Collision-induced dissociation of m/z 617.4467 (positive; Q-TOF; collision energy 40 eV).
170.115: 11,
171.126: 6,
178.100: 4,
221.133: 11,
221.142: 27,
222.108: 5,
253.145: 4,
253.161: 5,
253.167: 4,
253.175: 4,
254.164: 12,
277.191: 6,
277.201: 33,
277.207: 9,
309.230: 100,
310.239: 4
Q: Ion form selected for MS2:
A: [2M+H]+
Q: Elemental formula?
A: C16H28N4O2
Q: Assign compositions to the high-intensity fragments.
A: 309.230 C16H29N4O2+, 277.201 C15H25N4O+, 253.167 C12H21N4O2+
Q: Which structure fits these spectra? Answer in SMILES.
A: COC1(C)CCCN(C(=O)Nc2cnn(C(C)(C)C)c2)CC1
